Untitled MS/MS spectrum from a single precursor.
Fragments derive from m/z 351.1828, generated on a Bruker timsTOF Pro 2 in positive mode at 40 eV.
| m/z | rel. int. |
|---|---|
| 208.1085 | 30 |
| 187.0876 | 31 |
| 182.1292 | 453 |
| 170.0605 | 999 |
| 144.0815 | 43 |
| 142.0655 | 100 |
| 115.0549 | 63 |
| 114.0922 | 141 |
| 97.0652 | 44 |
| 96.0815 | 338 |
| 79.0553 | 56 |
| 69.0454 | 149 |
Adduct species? [M+H]+. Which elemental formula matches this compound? C20H22N4O2. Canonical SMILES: O=C(NC1CC(Cn2ccnc2)CC1O)c1[nH]ccc1-c1ccccc1. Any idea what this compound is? rac-N-[(1R,2R)-2-hydroxy-4-[(1H-imidazol-1-yl)methyl]cyclopentyl]-3-phenyl-1H-pyrrole-2-carboxamide.
